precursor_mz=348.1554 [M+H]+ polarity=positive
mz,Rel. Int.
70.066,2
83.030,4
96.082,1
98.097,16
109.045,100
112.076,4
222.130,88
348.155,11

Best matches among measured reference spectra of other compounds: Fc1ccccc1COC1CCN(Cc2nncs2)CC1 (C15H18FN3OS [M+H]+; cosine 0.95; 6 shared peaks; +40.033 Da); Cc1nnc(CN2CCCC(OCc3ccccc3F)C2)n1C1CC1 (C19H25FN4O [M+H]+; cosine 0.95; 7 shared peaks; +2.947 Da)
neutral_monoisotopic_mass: 347.1468
Suggest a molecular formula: C18H22FN3OS
Which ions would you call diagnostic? 109.045 = fluorobenzyl
SMILES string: Fc1ccccc1COC1CCN(Cc2nnc(C3CC3)s2)CC1
MS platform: Bruker timsTOF Pro 2
Collision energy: stepped 20/40/60 eV
